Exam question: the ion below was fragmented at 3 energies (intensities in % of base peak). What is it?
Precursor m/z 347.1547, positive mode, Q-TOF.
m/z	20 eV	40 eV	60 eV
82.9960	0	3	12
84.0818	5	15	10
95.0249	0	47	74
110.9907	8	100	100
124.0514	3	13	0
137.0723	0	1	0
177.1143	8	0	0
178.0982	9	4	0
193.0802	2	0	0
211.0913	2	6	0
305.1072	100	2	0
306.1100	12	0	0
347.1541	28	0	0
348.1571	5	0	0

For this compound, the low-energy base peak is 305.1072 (C14H17N4O2S+) and the high-energy base peak is 110.9907 (C5H3OS+).
In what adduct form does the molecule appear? [M+H]+
Fragment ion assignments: 305.1072 C14H17N4O2S+; 124.0514 C5H6N3O+; 110.9907 C5H3OS+; 95.0249 C4H3N2O+; 84.0818 C5H10N+; 82.9960 C4H3S+
What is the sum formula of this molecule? C17H22N4O2S
In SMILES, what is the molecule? CC(C)n1nccc1C(=O)N1CCC(NC(=O)c2ccsc2)CC1
